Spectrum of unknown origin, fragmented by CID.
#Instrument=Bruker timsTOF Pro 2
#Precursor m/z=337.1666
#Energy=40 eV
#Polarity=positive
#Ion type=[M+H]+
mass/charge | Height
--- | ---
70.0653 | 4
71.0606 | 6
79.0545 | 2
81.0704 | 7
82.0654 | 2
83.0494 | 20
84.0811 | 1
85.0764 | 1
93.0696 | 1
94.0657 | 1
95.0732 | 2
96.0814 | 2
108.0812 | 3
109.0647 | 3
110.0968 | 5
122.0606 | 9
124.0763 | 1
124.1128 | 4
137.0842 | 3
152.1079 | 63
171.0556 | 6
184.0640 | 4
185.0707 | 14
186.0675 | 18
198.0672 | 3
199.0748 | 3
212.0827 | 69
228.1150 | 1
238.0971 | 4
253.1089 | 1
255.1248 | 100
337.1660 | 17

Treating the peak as [M+H]+ leaves a neutral of 337.1666 - 1.0073 = 336.1593 Da.
Tolerance 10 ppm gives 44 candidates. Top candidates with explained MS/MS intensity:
C19H20N4O2 +2.1 ppm, 100%
C17H25N2O3P -2.8 ppm, 99%
C9H18F2N10O2 +3.3 ppm, 99%
C9H21FN10OS -3.4 ppm, 99%
C12H17FN10O +6.7 ppm, 100%
Equal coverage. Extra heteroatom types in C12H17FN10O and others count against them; C19H20N4O2 stands (+2.1 ppm, RDBE 12).
Observed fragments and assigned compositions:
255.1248 C14H15N4O+, loss of C5H6O
212.0827 C12H10N3O+, loss of C7H11NO
186.0675 C10H8N3O+, loss of C9H13NO
152.1079 C9H14NO+, loss of C10H7N3O
83.0494 C5H7O+, loss of C14H14N4O
Pieces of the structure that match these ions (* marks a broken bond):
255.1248 *N1CCN(c2ncnc3c2oc2ccccc23)CC1
186.0675 *N(*)c1ncnc2c1oc1ccccc12
152.1079 *CCN(CC*)C(=O)C1CC1C
83.0494 *C(=O)C1CC1C
Output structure C1CN(c2ncnc3c2oc2ccccc23)CCN1C(=O)C1CC1C, formula C19H20N4O2.
